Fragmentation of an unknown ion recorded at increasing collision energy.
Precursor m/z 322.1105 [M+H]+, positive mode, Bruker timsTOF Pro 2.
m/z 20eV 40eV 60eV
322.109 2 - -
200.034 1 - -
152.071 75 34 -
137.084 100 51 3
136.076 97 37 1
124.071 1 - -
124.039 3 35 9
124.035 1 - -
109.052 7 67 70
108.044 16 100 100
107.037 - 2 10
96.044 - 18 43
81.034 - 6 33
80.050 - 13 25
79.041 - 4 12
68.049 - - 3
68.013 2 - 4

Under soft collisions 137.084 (C8H11NO+) leads; under hard collisions 108.044 (C6H6NO+) leads.
formula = C16H19NO4S
name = N-(4-ethoxyphenyl)-2-methoxy-5-methylbenzene-1-sulfonamide
smiles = CCOc1ccc(NS(=O)(=O)c2cc(C)ccc2OC)cc1
